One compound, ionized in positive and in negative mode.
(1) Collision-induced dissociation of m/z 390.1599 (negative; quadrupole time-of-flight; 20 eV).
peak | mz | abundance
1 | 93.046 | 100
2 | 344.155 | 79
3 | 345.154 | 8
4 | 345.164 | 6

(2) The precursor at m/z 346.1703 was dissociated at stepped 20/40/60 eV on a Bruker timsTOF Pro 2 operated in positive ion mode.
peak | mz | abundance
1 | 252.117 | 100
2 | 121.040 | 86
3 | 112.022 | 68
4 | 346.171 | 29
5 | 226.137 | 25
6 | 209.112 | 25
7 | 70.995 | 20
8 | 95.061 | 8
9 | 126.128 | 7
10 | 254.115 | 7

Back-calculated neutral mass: 345.1617 from 390.1599 as [M+HCOO]-, 345.1630 from 346.1703 as [M+H]+.
Question: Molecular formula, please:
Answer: C17H23N5OS
Question: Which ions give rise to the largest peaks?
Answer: from the [M+H]+ precursor, 252.117 C12H18N3OS+, 226.137 C11H20N3S+, 209.112 C11H17N2S+, 121.040 C6H5N2O+, 112.022 C5H6NS+
Question: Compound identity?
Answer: 3-({1-[(2-methyl-1,3-thiazol-4-yl)methyl]piperidin-4-yl}methyl)-1-(pyridin-3-yl)urea
Question: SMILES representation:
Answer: Cc1nc(CN2CCC(CNC(=O)Nc3cccnc3)CC2)cs1
